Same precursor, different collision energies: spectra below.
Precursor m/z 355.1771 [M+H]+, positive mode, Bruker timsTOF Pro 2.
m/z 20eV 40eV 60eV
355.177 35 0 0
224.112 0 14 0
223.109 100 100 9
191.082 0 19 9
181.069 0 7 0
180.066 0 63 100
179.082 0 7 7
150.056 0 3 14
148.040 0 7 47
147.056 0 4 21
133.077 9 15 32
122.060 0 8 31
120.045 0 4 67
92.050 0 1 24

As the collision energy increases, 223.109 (C11H15N2O3+) gives way to 180.066 (C9H10NO3+) as the dominant ion.
- Assign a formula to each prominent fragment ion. 223.109 C11H15N2O3+; 191.082 C10H11N2O2+; 180.066 C9H10NO3+; 150.056 C8H8NO2+; 148.040 C8H6NO2+; 147.056 C8H7N2O+; 133.077 C8H9N2+; 122.060 C7H8NO+
- Formula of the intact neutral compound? C19H22N4O3
- Identify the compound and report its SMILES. COC(=O)c1c(C)[nH]c(C(=O)NCCn2c(C)nc3ccccc32)c1C
- What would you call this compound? methyl 2,4-dimethyl-5-{[2-(2-methyl-1H-1,3-benzodiazol-1-yl)ethyl]carbamoyl}-1H-pyrrole-3-carboxylate
